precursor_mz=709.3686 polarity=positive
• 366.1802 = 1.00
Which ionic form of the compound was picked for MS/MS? [2M+Na]+. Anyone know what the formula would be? C19H25N3O3. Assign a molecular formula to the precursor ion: C38H50N6NaO6+. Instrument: Bruker timsTOF Pro 2. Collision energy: 20 eV. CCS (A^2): 257.0.
